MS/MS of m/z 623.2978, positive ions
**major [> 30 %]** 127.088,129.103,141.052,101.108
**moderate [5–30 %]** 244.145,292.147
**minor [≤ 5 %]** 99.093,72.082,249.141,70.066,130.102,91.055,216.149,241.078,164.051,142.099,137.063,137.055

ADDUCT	[2M+H]+
FORMULA	C15H19F2N3O2
PRECURSOR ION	C30H39F4N6O4+
FRAGMENTS	244.145 C14H18N3O+; 129.103 C6H13N2O+; 127.088 C6H11N2O+; 101.108 C5H13N2+; 99.093 C5H11N2+; 72.082 C4H10N+
SMILES	CC1CN(C(=O)NCc2ccc(C(F)F)cc2)CC(=O)N1C
NAME	N-{[4-(difluoromethyl)phenyl]methyl}-3,4-dimethyl-5-oxopiperazine-1-carboxamide
INSTRUMENT	Bruker timsTOF Pro 2
COLLISION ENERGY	60 eV
CCS	230.8
